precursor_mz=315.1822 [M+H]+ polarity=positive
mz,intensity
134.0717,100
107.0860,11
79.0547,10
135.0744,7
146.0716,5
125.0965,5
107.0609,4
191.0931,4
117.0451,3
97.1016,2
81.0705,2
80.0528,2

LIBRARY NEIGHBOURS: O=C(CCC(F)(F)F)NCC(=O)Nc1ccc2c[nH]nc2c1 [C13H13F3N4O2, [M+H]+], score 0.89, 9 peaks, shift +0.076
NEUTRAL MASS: 314.1743
FORMULA: C17H22N4O2
FRAGMENTS: 134.0717 C7H8N3+, 107.0860 C8H11+, 79.0547 C6H7+
RDBE: 9
GROUPS: amide, benzene ring, pyrazole
SMILES: O=C(CCC1CCCC1)NCC(=O)Nc1ccc2c[nH]nc2c1
INSTRUMENT: Bruker timsTOF Pro 2
COLLISION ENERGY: 40 eV
CCS: 189.1
